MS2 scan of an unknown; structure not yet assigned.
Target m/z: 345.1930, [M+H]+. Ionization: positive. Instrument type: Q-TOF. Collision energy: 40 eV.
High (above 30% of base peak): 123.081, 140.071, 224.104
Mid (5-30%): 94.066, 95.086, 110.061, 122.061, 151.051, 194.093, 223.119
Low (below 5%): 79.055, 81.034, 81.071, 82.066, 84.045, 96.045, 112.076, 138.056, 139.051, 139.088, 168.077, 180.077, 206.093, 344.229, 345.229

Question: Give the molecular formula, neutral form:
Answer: C18H24N4O3
Question: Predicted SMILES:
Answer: Cc1noc(C2CC(=O)N(C3CN(C(=O)C=C4CCCCC4)C3)C2)n1
